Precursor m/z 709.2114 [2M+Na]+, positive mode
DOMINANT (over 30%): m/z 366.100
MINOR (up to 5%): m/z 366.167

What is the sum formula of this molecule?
C16H17N5O2S
MS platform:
Bruker timsTOF Pro 2
Which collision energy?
20 eV
Collision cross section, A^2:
245.1
